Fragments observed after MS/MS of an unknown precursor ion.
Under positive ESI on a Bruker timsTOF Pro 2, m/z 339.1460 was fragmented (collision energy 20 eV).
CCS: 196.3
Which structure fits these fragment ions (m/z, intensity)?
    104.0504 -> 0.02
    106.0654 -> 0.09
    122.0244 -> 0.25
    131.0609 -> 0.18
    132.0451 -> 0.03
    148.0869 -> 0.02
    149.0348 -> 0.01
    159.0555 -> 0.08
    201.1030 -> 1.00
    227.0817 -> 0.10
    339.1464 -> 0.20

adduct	[M+H]+
formula	C18H18N4O3
smiles	CCCc1nc(C(NC(=O)c2ccc(O)nc2)c2ccccc2)no1
